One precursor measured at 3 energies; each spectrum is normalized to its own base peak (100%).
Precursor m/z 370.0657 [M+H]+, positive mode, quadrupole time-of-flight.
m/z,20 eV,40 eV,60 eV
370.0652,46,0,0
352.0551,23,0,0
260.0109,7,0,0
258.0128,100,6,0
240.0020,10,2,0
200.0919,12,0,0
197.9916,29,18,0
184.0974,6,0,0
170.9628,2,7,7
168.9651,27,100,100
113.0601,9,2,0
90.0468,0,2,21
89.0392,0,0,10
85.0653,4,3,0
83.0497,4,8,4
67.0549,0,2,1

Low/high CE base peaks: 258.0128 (C10H13BrNO2+) / 168.9651 (C7H6Br+).
Which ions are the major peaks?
352.0551 C16H19BrNO3+; 258.0128 C10H13BrNO2+; 240.0020 C10H11BrNO+; 200.0919 C9H14NO4+; 197.9916 C8H9BrN+; 168.9651 C7H6Br+; 90.0468 C7H6+; 89.0392 C7H5+
Assigned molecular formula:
C16H20BrNO4
Candidate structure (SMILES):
CC1CC(C(=O)N(CCC(=O)O)Cc2cccc(Br)c2)CO1
